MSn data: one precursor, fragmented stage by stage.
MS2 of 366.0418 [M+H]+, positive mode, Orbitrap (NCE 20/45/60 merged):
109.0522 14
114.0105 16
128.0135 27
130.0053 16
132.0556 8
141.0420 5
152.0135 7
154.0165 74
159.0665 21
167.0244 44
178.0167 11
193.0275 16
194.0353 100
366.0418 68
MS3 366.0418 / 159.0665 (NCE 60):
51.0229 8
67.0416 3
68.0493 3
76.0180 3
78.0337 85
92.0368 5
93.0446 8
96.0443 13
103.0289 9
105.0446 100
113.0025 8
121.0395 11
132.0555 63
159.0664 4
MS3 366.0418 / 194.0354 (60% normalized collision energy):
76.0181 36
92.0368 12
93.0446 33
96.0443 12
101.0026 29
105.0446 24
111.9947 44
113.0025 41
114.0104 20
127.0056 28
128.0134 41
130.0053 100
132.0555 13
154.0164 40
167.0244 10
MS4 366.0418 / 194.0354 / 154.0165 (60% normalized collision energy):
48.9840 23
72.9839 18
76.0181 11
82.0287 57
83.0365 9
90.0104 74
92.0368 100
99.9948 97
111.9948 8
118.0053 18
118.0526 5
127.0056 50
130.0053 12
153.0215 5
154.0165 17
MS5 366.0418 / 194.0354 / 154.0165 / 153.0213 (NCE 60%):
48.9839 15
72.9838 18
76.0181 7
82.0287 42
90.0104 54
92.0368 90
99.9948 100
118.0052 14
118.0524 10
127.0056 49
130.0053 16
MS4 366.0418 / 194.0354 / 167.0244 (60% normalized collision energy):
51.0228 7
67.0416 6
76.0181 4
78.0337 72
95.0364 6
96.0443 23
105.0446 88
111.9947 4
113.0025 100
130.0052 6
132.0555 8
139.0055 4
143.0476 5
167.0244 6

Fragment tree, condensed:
C14H13ClN5O3S+, minus C6H6ClNO3S gives C8H7N4+
Anyone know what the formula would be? C14H12ClN5O3S. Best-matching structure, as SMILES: N(c1ccn(-c2ncccc2Cl)n1)S(=O)(=O)c1cncc(OC)c1.
